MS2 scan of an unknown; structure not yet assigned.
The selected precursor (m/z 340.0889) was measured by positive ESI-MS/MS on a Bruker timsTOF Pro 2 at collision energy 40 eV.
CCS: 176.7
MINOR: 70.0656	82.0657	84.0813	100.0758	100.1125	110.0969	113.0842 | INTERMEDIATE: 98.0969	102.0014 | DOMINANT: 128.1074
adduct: [M+H]+
formula: C15H18ClN3O2S
groups: tertiary amine, thioether, benzene ring, morpholine, aryl chloride
smiles: CC1CN(CCSc2nnc(-c3ccccc3Cl)o2)CCO1
